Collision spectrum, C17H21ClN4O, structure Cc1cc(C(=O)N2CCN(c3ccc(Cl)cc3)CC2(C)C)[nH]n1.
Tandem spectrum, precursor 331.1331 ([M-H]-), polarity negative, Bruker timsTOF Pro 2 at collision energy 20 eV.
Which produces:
[(139.0875, 75); (150.0116, 391); (150.0673, 89); (180.0585, 48); (191.0382, 452); (331.1341, 999)]
